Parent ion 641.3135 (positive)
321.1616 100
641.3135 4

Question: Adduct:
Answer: [2M+H]+
Question: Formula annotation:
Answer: C17H21FN2O3
Question: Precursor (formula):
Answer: C34H43F2N4O6+
Question: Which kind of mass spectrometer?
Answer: Bruker timsTOF Pro 2
Question: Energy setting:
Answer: 20 eV
Question: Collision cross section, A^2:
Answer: 240.8
